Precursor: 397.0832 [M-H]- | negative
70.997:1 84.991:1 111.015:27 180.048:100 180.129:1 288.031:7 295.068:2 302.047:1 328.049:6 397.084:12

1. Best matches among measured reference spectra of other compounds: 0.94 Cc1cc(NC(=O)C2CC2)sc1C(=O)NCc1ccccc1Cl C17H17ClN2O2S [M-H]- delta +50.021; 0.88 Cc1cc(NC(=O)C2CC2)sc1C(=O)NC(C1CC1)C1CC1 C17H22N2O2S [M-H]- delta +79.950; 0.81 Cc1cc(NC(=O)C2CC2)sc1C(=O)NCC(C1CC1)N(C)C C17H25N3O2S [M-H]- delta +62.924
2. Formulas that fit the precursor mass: C14H21F6O2PS (+0.2 ppm), C18H17F3N2O3S (-1.8 ppm), C16H25ClFO4PS (+5.3 ppm), C12H14N8O8 (-7.5 ppm), C20H24Cl2O2S (+7.7 ppm); 223 CHNOPSFCl formulas within 10 ppm
3. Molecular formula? C18H17F3N2O3S
4. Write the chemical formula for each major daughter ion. 111.015 C5H5NS-
5. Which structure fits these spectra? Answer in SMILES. Cc1cc(NC(=O)C2CC2)sc1C(=O)NCc1ccc(OC(F)(F)F)cc1
6. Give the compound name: 5-cyclopropaneamido-3-methyl-N-{[4-(trifluoromethoxy)phenyl]methyl}thiophene-2-carboxamide
7. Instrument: Bruker timsTOF Pro 2
8. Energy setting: 40 eV
9. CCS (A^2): 200.3
